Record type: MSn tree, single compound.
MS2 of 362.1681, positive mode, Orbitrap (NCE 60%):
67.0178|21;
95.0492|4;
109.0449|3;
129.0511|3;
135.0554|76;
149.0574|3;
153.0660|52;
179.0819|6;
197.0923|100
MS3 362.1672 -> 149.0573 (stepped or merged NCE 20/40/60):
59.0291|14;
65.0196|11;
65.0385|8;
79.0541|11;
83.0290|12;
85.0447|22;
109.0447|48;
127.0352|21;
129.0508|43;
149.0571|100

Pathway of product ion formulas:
C16H23F3N3O3+ -(C9H15N3O3)-> C7H8F3+
Question: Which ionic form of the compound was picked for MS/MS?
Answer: [M+H]+
Question: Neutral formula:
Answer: C16H22F3N3O3
Question: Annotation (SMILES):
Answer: CC1Cc2c(C(=O)NC3CCC(O)(C(F)(F)F)CC3)n[nH]c2C(C)O1
